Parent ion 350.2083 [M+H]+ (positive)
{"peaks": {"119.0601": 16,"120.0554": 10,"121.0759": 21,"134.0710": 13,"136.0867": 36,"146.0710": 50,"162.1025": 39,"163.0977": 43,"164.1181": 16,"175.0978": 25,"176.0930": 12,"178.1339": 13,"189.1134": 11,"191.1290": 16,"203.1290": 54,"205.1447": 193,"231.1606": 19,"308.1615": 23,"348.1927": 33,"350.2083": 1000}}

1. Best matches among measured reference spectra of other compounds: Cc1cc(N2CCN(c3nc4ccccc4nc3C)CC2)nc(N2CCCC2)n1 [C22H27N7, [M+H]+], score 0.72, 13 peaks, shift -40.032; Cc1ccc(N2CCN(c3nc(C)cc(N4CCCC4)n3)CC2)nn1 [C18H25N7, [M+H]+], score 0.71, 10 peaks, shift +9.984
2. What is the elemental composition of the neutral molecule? C19H23N7
3. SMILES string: Cc1cc(N2CCN(c3cnccc3C#N)CC2)nc(N2CCCC2)n1
4. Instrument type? Orbitrap ID-X
5. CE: stepped or merged NCE 20/60
